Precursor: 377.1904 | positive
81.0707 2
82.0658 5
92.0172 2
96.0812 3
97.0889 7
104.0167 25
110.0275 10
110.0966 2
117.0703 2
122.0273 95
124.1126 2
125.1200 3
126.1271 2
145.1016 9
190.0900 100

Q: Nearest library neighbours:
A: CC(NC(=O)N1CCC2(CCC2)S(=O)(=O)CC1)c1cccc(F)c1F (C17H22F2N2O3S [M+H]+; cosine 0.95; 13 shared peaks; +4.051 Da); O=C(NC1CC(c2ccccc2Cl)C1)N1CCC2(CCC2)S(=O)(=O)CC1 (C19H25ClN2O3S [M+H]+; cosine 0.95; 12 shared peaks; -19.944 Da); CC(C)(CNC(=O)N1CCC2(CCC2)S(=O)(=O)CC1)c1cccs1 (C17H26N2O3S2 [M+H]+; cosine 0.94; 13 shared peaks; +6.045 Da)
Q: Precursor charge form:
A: [M+H]+
Q: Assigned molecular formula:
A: C20H28N2O3S
Q: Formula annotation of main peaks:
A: 190.0900 C8H16NO2S+, 145.1016 C11H13+, 122.0273 C3H8NO2S+, 104.0167 C3H6NOS+, 97.0889 C6H11N+, 82.0658 C5H8N+
Q: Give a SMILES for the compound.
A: O=C(NC1CCc2ccccc2CC1)N1CCC2(CCC2)S(=O)(=O)CC1
Q: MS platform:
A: Bruker timsTOF Pro 2
Q: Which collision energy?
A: 40 eV
Q: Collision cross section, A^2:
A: 185.9
